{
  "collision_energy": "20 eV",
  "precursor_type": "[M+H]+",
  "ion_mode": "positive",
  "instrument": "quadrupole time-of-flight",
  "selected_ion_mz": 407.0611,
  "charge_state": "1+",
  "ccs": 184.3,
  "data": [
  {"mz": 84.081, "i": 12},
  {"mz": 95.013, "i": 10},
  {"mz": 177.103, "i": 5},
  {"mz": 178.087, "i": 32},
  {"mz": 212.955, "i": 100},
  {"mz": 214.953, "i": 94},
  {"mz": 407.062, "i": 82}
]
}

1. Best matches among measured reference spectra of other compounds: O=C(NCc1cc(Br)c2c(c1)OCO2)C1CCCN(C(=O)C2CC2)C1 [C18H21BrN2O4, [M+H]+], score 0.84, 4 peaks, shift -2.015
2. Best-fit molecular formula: C18H19BrN2O4
3. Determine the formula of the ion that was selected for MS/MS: C18H20BrN2O4+
4. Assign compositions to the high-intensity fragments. 212.955 C8H6BrO2+, 178.087 C10H12NO2+, 84.081 C5H10N+
5. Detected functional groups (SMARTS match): amide, methoxy, benzene ring, piperidine, furan, aryl bromide
6. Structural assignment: COc1ccc(Br)c(C(=O)NC2CCN(C(=O)c3ccoc3)CC2)c1
